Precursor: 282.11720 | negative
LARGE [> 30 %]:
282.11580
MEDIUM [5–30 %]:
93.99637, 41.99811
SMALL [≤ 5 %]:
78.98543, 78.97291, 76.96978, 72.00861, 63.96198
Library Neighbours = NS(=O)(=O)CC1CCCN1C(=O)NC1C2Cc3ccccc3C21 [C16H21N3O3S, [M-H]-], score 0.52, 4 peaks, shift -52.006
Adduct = [M-H]-
Candidate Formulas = C14H21NO3S (+0.9 ppm), C14H19ClFN3 (-2.4 ppm), C11H22FNO4S (-3.1 ppm), C9H22ClN5OS (+3.9 ppm), C15H14FN5 (+4.1 ppm); 11 CHNOPSFCl formulas within 5 ppm
Formula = C14H21NO3S
Fragments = 93.99637 CH4NO2S-, 63.96198 O2S-, 41.99811 CNO-
Smiles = CC(C)Cc1ccc(C(C)C(=O)NS(C)(=O)=O)cc1
Name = reparixin
Instrument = Orbitrap ID-X
Collision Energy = NCE 20/45/60 merged
